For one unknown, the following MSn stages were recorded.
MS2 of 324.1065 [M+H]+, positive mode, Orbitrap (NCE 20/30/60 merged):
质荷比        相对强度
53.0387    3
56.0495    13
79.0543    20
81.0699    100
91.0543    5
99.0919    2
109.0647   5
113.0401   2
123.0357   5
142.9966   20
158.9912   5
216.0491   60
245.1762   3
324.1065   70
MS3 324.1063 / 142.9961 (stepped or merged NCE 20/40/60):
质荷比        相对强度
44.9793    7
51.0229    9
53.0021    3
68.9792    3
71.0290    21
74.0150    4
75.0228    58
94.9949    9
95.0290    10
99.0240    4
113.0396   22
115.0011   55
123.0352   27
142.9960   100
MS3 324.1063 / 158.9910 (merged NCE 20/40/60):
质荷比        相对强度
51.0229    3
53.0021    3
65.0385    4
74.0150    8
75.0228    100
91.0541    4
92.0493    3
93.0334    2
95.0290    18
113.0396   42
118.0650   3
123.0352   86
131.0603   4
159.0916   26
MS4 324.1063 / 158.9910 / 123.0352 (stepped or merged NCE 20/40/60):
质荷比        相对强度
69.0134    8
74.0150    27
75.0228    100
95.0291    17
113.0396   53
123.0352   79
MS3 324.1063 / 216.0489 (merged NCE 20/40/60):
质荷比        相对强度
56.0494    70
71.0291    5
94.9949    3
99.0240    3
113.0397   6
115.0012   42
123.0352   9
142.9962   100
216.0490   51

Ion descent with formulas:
C16H19FNO3S+, minus C10H15NO2 gives C6H4FOS+
C16H19FNO3S+, minus C10H15NO gives C6H4FO2S+
C16H19FNO3S+, minus C7H8O gives C9H11FNO2S+
{"formula": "C16H18FNO3S", "smiles": "c1(F)ccc(S(=O)(=O)C2CN(C(=O)C3CC=CCC3)C2)cc1"}
